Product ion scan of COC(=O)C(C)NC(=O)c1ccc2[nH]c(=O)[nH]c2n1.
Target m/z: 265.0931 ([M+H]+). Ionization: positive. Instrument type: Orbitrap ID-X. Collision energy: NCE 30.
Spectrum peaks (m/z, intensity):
152.0456 19
162.0301 5 C7H4N3O2+
180.0406 100
187.0618 4 C9H7N4O+
205.0723 19 C9H9N4O2+
